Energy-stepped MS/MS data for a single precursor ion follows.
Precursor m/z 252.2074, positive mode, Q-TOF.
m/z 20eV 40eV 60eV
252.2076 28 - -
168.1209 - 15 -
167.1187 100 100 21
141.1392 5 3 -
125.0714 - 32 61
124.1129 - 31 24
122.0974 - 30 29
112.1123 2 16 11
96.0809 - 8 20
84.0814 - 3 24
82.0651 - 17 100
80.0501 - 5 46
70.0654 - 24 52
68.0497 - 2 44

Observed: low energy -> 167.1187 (C9H15N2O+) base peak; high energy -> 82.0651 (C5H8N+) base peak.
Q: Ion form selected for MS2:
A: [M+H]+
Q: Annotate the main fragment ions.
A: 167.1187 C9H15N2O+; 125.0714 C6H9N2O+; 124.1129 C8H14N+; 122.0974 C8H12N+; 112.1123 C7H14N+; 96.0809 C6H10N+; 84.0814 C5H10N+; 82.0651 C5H8N+
Q: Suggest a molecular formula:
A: C14H25N3O
Q: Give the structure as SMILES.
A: O=C(NCC1CCN(C2CC2)C1)NC1CCCC1
Q: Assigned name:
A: 1-cyclopentyl-3-[(1-cyclopropylpyrrolidin-3-yl)methyl]urea
